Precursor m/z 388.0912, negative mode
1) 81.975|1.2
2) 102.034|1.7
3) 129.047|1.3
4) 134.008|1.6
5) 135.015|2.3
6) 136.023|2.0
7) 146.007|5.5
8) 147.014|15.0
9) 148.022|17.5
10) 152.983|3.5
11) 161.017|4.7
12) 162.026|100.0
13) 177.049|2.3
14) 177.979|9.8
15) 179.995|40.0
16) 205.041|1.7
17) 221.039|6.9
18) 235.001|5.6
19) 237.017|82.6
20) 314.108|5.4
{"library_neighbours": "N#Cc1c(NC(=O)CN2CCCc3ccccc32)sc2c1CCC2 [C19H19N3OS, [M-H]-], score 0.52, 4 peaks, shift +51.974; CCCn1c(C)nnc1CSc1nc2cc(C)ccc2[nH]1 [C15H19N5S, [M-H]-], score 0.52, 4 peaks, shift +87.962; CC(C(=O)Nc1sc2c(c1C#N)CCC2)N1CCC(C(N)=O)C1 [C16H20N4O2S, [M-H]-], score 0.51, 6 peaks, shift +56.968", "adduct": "[M-H]-", "candidate_formulas": "C17H19N5O2S2 (+1.2 ppm), C12H23NO11S (-1.8 ppm), C17H14ClF2N7 (+4.5 ppm), C9H17F6N5O3S (+7.3 ppm); 157 CHNOPSFCl formulas within 10 ppm", "formula": "C17H19N5O2S2", "smiles": "Cc1cc(NC(=O)CSc2nc3sc4c(c3c(=O)n2C)CCC4)n(C)n1", "instrument": "Bruker timsTOF Pro 2", "collision_energy": "60 eV", "ccs": "213.8"}
